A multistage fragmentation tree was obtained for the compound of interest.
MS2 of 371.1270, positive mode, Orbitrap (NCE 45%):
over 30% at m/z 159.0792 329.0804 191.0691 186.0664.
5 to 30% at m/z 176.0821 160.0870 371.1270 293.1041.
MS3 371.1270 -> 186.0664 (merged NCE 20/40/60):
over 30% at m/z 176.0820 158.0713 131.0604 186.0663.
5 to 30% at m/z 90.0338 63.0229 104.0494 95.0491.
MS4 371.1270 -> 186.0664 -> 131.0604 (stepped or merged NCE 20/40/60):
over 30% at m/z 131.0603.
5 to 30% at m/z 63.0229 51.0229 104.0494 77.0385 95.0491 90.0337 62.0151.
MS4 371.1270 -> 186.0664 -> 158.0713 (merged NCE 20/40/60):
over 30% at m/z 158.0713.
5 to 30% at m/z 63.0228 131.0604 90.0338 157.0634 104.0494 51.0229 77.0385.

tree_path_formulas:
C19H20ClN4O2+ -(C9H12ClNO)-> C10H8N3O+ -(C2HNO)-> C8H7N2+
C19H20ClN4O2+ -(C9H12ClNO)-> C10H8N3O+ -(CO)-> C9H8N3+
{"adduct": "[M+H]+", "formula": "C19H19ClN4O2", "name": "N-(3-chloro-4-propoxyphenyl)-5-(1-methyl-1H-pyrazol-4-yl)pyridine-3-carboxamide", "smiles": "CCCOc1ccc(NC(=O)c2cncc(-c3cnn(C)c3)c2)cc1Cl"}
